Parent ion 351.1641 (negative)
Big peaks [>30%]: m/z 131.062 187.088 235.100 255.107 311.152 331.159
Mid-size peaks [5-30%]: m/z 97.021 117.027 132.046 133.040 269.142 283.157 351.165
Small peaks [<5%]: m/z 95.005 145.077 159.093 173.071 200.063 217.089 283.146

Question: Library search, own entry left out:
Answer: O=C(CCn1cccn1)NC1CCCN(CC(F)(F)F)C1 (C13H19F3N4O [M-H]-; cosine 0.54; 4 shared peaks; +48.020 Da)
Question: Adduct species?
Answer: [M-H]-
Question: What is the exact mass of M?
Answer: 352.1711
Question: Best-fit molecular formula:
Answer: C17H22F2N4O2
Question: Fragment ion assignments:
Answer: 331.159 C17H20FN4O2-, 311.152 C17H19N4O2-, 255.107 C11H13F2N4O-, 235.100 C11H12FN4O-, 187.088 C11H11N2O-, 132.046 C8H6NO-, 131.062 C8H7N2-, 117.027 C4H3F2N2-
Question: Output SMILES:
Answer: CC1(CC(=O)N2CC3CCC(C2)N3C(=O)c2cc(C(F)F)[nH]n2)CC1
Question: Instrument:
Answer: Bruker timsTOF Pro 2
Question: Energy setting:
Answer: 40 eV
Question: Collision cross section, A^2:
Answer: 188.5
